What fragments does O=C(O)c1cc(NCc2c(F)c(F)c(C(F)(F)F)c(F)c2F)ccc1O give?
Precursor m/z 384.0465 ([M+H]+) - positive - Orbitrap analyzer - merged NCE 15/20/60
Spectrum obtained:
m/z	54.034	79.041	107.036	125.047	135.032	153.042
Relative	4	10	6	6	10	100
